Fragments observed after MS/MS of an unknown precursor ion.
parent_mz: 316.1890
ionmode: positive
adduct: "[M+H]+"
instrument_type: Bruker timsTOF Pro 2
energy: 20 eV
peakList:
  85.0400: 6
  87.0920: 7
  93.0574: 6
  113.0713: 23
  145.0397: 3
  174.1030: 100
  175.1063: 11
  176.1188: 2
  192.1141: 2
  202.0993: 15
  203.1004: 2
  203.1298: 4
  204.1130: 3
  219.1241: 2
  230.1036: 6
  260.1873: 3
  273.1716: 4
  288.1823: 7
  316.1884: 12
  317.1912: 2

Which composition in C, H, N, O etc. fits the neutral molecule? C15H21N7O
Identify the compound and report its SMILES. CCC(Nc1nnnn1-c1ccccc1)C(=O)N1CCC(N)C1
